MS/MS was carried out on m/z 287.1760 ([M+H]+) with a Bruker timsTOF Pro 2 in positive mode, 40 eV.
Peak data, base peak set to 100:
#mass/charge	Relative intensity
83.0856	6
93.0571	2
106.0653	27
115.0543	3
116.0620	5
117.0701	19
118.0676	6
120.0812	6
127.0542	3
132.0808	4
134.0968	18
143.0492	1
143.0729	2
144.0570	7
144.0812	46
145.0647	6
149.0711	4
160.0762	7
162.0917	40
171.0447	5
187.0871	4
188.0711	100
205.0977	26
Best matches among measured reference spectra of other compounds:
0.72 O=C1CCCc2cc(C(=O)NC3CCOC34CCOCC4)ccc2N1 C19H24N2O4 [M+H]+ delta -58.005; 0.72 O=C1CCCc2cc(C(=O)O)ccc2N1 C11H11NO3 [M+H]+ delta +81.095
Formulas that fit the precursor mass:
C17H22N2O2 (+2.1 ppm), C16H27ClO2 (-4.3 ppm), C11H24F2N2O4 (-5.9 ppm); 16 CHNOPSFCl formulas within 10 ppm
Determine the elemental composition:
C17H22N2O2
Resolved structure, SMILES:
O=C1CCCc2cc(C(=O)NC3CCCCC3)ccc2N1
